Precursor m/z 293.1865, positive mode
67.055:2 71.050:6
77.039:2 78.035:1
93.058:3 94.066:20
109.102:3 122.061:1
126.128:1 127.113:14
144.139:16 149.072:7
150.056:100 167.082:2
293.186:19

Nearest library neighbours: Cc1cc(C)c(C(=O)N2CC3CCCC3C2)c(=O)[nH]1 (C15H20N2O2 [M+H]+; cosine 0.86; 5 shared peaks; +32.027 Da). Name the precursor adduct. [M+H]+. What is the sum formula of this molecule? C16H24N2O3. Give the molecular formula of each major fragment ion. 150.056 C8H8NO2+, 144.139 C8H18NO+, 94.066 C6H8N+. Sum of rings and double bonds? 6. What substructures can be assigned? amide, pyridine. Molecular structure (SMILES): Cc1cc(C)c(C(=O)NC(C)CCC2CCCO2)c(=O)[nH]1. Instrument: Bruker timsTOF Pro 2. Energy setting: 20/40/60 eV combined. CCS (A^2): 169.2.
